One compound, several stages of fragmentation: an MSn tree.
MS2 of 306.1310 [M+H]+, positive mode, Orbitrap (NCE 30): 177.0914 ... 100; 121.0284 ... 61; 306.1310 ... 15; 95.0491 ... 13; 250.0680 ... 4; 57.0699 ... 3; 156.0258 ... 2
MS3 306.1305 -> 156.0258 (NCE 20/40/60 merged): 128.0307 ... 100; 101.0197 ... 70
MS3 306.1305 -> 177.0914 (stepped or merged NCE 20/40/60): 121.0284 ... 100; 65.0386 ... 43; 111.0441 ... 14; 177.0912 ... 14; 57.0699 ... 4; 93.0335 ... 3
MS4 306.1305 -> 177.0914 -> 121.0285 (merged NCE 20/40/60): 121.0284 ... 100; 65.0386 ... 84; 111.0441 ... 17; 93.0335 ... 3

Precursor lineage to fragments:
C17H18F2NO2+ -(C10H14O)-> C7H4F2NO+
C17H18F2NO2+ -(C6H5F2N)-> C11H13O2+ -(C4H8)-> C7H5O2+
Q: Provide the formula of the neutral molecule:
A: C17H17F2NO2
Q: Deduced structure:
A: c1cc(NC(=O)c2ccc(OCCCC)cc2)c(F)cc1F
